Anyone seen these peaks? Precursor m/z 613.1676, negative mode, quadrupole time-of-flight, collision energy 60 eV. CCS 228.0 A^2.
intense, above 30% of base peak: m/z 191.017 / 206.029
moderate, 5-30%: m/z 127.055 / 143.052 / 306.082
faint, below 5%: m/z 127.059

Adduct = [2M-H]-
Neutral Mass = 307.0878
Formula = C15H17NO4S
Smiles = CC(C)C(NS(=O)(=O)c1ccc2ccccc2c1)C(=O)O
Name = (2R)-3-methyl-2-(naphthalene-2-sulfonamido)butanoic acid
